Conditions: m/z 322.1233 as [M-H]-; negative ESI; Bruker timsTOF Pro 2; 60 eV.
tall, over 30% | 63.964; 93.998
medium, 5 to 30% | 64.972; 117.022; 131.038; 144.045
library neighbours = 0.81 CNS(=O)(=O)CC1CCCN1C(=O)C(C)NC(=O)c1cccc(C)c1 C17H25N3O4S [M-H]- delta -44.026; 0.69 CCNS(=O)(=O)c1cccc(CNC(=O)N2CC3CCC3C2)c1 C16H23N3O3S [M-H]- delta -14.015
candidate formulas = C13H15F2N7O (-0.1 ppm), C15H21N3O3S (+0.7 ppm), C12H23Cl2N5O (+8.1 ppm); 42 CHNOPSFCl formulas within 10 ppm
formula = C15H21N3O3S
smiles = CNS(=O)(=O)C1CCCN(Cc2ccc(C#N)c(OC)c2)C1
